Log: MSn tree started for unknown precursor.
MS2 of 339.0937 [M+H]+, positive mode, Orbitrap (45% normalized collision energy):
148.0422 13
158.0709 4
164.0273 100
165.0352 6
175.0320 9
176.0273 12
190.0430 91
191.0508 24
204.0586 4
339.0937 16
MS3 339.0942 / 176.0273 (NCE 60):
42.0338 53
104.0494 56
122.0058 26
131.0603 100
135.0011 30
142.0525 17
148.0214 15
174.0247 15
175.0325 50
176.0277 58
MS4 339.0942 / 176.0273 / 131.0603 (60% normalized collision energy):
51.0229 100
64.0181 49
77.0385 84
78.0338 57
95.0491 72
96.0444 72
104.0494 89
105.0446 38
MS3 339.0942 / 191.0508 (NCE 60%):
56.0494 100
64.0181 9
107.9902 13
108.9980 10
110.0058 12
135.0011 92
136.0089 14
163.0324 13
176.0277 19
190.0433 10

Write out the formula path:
C14H19N4O2S2+, minus C6H13NO2S gives C8H6N3S+
C14H19N4O2S2+, minus C5H10NO2S gives C9H9N3S+
Candidate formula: C14H18N4O2S2
Inferred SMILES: s1ccc2ncnc(N3CC(CN(C)S(=O)(=O)C4CC4)C3)c12
